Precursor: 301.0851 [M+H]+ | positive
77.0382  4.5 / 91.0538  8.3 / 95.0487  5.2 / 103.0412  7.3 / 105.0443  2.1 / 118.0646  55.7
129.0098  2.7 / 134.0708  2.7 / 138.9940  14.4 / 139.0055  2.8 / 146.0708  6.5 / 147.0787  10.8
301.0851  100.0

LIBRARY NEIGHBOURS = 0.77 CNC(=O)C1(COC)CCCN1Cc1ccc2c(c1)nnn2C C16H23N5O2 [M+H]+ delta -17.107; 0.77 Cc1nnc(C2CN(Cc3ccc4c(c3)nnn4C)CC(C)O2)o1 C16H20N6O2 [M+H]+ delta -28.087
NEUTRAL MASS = 300.0778
FORMULA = C15H13ClN4O
FRAGMENTS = 147.0787 C8H9N3+; 146.0708 C8H8N3+; 138.9940 C7H4ClO+; 118.0646 C8H8N+; 103.0412 C7H5N+; 91.0538 C7H7+; 77.0382 C6H5+
SMILES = Cn1nnc2cc(CNC(=O)c3cccc(Cl)c3)ccc21
NAME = 3-CHLORO-N-[(1-METHYL-1H-1,2,3-BENZOTRIAZOL-5-YL)METHYL]BENZAMIDE
INSTRUMENT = Orbitrap ID-X
COLLISION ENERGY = merged NCE 20/45/60
